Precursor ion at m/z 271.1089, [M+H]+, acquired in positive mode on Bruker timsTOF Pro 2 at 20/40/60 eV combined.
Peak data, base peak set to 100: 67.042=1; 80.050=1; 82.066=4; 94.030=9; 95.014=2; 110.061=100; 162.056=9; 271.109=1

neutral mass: 270.1004
precursor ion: C15H15N2O3+
fragments: 162.056 C9H8NO2+; 110.061 C6H8NO+; 94.030 C5H4NO+; 82.066 C5H8N+
formula: C15H14N2O3
rdbe: 10
groups: pyridine; furan
smiles: c1cc(OCc2nc(-c3ccco3)oc2C)cnc1C
name: 5-{[2-(furan-2-yl)-5-methyl-1,3-oxazol-4-yl]methoxy}-2-methylpyridine
